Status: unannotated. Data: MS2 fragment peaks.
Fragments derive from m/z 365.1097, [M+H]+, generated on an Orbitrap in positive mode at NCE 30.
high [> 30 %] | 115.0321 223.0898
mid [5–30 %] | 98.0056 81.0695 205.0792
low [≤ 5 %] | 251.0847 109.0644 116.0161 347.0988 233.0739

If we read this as [M+H]+, the neutral should be 365.1097 - 1.0073 = 364.1024 Da.
Candidates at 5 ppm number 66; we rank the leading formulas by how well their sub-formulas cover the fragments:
C15H22ClFN2O3S +0.1 ppm, 100%
C16H20N4O2S2 -0.9 ppm, 100%
C13H18F2N4O4S +2.0 ppm, 100%
Rather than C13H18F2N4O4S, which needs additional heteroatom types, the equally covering C16H20N4O2S2 is selected (-0.9 ppm, RDBE 9).
Reading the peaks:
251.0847 C12H15N2O2S+, loss of C4H6N2S
223.0898 C11H15N2OS+, loss of C5H6N2OS
205.0792 C11H13N2S+, loss of C5H8N2O2S
115.0321 C4H7N2S+, loss of C12H14N2O2S
98.0056 C4H4NS+, loss of C12H17N3O2S
81.0695 C6H9+, loss of C10H12N4O2S2
Verdict: O=C(NCc1nccs1)C1CCC(C(=O)NCc2nccs2)CC1 (formula C16H20N4O2S2).
